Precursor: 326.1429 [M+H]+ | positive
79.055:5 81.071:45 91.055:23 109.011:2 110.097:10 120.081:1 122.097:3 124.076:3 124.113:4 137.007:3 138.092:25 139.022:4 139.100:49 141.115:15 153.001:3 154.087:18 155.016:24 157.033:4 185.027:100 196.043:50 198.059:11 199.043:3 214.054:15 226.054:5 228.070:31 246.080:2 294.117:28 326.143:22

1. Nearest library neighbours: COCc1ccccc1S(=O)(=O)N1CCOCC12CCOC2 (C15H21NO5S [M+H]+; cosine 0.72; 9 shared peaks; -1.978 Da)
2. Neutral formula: C16H23NO4S
3. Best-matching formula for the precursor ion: C16H24NO4S+
4. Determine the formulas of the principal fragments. 196.043 C9H10NO2S+; 185.027 C8H9O3S+; 139.100 C8H13NO+
5. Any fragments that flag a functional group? 91.055 = benzyl/tropylium
6. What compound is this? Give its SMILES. COCc1ccccc1S(=O)(=O)N1CCOCC2(CCC2)C1
7. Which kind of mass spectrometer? Bruker timsTOF Pro 2
8. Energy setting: 20 eV
9. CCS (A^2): 164.4
